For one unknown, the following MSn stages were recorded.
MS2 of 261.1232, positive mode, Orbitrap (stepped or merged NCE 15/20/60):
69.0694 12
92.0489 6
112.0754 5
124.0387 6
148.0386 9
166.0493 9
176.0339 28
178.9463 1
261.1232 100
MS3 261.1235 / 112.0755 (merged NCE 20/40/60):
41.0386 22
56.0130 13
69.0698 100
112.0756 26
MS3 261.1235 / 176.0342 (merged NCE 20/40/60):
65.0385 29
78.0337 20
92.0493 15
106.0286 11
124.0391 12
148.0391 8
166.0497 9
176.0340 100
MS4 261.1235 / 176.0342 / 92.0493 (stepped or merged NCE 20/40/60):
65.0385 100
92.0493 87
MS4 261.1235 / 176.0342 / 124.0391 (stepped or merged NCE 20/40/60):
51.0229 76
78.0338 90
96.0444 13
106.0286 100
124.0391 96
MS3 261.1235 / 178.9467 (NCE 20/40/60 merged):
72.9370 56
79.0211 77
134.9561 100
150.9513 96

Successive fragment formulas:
C14H17N2O3+, minus C8H7NO2 gives C6H10NO+
C14H17N2O3+, minus C5H11N gives C9H6NO3+, minus C3O3 gives C6H6N+
C14H17N2O3+, minus C5H11N gives C9H6NO3+, minus C3O gives C6H6NO2+
{"adduct": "[M+H]+", "formula": "C14H16N2O3", "smiles": "O=C1COc2ccc(C(=O)N3CCCCC3)cc2N1"}
